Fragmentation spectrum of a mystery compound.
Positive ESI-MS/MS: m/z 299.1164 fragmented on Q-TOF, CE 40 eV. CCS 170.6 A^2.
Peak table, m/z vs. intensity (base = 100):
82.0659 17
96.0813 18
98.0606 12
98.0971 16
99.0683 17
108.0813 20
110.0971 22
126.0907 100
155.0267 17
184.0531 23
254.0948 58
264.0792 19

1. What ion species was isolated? [M+H]+
2. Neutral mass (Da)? 298.1084
3. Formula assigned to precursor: C14H20ClN2O3+
4. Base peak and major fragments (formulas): 254.0948 C13H17ClNO2+; 184.0531 C9H11ClNO+; 126.0907 C7H12NO+; 110.0971 C7H12N+; 108.0813 C7H10N+
5. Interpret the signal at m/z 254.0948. C13H17ClNO2+
6. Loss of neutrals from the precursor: CH3NO (formamide (or NH3 + CO)) to 254.0948
7. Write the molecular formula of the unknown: C14H19ClN2O3
8. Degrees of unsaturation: 6
9. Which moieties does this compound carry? amide; alcohol; tertiary amine; benzene ring; piperidine; aryl chloride
10. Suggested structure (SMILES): O=C(N)C1(O)CCCN(CCOc2cccc(Cl)c2)C1
11. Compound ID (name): 1-[2-(3-chlorophenoxy)ethyl]-3-hydroxypiperidine-3-carboxamide
